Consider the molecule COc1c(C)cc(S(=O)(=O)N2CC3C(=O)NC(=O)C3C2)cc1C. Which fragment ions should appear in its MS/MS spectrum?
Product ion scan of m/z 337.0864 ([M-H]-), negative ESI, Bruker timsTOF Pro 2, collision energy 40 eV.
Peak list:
337.087 239 C15H17N2O5S-
322.062 65 C14H14N2O5S-
183.012 999 C8H7O3S-
137.036 114 C6H5N2O2-
136.053 91
135.045 68
119.050 280 C8H7O-
110.024 22 C5H4NO2-
